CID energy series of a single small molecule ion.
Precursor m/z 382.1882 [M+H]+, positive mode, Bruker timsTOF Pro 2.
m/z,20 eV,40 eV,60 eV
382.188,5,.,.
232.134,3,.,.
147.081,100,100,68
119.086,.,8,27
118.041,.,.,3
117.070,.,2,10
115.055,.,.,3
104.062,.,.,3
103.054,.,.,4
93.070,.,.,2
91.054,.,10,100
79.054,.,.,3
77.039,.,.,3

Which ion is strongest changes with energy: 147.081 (C10H11O+) at the low end, 91.054 (C7H7+) at the high end.
Question: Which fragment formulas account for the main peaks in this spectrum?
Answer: 147.081 C10H11O+; 119.086 C9H11+; 91.054 C7H7+
Question: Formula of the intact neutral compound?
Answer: C20H23N5O3
Question: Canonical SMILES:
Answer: CCCc1ccc(C(=O)N2CCOCC2c2noc(-c3cnn(C)c3)n2)cc1
